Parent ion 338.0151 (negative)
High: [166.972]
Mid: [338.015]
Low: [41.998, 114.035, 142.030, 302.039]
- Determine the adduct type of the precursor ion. [M-H]-
- What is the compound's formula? C17H10ClN3OS
- Which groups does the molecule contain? amide, nitrile, benzene ring, thiophene, aryl chloride
- Assigned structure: N(N=Cc1ccc(C#N)cc1)C(=O)c1sc2ccccc2c1Cl
- Instrument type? Orbitrap ID-X, MSn scans merged into one pseudo-MS2
- Energy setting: merged NCE 20/30/40/60
